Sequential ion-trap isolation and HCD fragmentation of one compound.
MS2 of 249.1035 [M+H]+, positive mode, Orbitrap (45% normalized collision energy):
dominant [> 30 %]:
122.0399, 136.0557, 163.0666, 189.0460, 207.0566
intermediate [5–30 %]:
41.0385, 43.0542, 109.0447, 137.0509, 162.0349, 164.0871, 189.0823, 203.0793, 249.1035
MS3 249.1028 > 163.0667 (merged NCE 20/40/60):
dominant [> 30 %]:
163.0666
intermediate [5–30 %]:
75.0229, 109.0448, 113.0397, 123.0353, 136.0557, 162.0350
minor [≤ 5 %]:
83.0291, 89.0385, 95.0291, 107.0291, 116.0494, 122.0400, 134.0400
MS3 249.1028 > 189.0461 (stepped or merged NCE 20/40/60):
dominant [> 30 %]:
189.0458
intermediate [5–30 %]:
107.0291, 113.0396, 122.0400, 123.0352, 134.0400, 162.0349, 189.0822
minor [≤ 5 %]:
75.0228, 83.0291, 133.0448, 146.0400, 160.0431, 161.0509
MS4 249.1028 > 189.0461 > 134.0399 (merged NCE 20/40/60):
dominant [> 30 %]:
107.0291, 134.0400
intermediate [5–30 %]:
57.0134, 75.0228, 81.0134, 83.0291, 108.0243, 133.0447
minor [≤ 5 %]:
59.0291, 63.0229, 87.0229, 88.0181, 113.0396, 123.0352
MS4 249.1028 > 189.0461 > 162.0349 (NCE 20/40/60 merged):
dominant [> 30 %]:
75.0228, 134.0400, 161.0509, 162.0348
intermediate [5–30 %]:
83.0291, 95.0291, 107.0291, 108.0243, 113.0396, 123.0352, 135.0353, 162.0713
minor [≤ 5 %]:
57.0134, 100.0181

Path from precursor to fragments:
C13H14FN2O2+ -(C4H6O2)-> C9H8FN2+
C13H14FN2O2+ -(C3H8O)-> C10H6FN2O+ -(C2HNO)-> C8H5FN+
C13H14FN2O2+ -(C3H8O)-> C10H6FN2O+ -(CHN)-> C9H5FNO+
Question: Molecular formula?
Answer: C13H13FN2O2
Question: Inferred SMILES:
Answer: CC(C)c1c(C(=O)O)cnn1-c1ccc(F)cc1
